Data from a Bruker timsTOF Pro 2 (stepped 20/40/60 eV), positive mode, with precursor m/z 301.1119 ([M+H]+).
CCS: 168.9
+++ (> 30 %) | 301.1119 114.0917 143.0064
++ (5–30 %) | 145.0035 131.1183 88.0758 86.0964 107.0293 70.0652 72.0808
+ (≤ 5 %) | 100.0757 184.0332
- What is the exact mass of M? 300.1041
- Possible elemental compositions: C14H18ClFN2O2 (+1.8 ppm), C9H19Cl2FN6 (+4.6 ppm), C7H12F4N8O (-8.0 ppm), C10H22FN2O3PS (-8.8 ppm), C15H21FOS2 (+9.5 ppm); 41 CHNOPSFCl formulas within 10 ppm
- Formula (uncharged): C14H18ClFN2O2
- Suggested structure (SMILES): CN1CCOC(CNC(=O)Cc2c(F)cccc2Cl)C1
